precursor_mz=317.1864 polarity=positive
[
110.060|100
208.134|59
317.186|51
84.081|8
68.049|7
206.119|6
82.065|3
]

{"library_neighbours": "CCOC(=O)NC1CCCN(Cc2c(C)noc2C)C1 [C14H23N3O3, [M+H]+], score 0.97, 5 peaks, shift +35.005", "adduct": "[M+H]+", "candidate_formulas": "C10H26ClFN6O2 (+0.5 ppm), C18H24N2O3 (+1.4 ppm), C13H27F3N2OS (-1.6 ppm), C18H27ClF2 (+6.9 ppm); 24 CHNOPSFCl formulas within 10 ppm", "formula": "C18H24N2O3", "diagnostic_ions": "84.081 = tetrahydropyridinium (piperidine type)", "groups": "methoxy; tertiary amine; benzene ring; piperidine", "smiles": "COc1ccc(OC2CCN(Cc3c(C)noc3C)CC2)cc1", "instrument": "Bruker timsTOF Pro 2", "collision_energy": "20 eV", "ccs": "183.8"}
